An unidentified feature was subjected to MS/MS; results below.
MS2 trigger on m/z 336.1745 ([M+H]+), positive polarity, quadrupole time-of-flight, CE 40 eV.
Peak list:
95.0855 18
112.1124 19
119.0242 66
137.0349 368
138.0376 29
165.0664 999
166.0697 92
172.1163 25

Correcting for [M+H]+, the parent compound comes out at 336.1745 - 1.0073 = 335.1672 Da.
Elemental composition C17H25N3O2S (+1.4 ppm, RDBE 7), picked from 35 formulas within 10 ppm.
The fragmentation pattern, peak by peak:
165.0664 C8H9N2O2+, loss of C9H17NS
137.0349 C6H5N2O2+, loss of C11H21NS
119.0242 C6H3N2O+, loss of C11H23NOS
Conclusion: N-(1-ethyl-6-oxo-1,6-dihydropyridin-3-yl)-1-thia-4-azaspiro[5.5]undecane-4-carboxamide, C17H25N3O2S, CCn1cc(NC(=O)N2CCSC3(CCCCC3)C2)ccc1=O.
